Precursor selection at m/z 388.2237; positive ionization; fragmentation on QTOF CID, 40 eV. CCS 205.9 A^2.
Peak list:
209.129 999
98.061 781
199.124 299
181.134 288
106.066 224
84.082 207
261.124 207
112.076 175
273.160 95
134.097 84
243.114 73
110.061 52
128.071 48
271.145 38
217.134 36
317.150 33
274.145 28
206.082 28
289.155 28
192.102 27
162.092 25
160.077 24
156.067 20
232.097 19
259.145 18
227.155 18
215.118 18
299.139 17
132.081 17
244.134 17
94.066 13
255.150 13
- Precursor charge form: [M+H]+
- Monoisotopic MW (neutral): 387.2158
- State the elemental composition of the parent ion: C21H30N3O4+
- Identify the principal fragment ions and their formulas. 209.129 C11H17N2O2+, 199.124 C13H15N2+, 98.061 C5H8NO+
- What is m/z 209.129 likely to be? C11H17N2O2+
- What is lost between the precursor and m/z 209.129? C10H13NO2
- List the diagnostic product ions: 84.082 = tetrahydropyridinium (piperidine type)
- So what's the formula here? C21H29N3O4
- Determine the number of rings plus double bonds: 9
- Detected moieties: carboxylic acid; amide; urea; benzene ring; piperidine; pyrrolidine
- Elucidated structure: CC(Cc1ccc(NC(=O)C2CCCN(C(=O)N3CCCC3)C2)cc1)C(=O)O
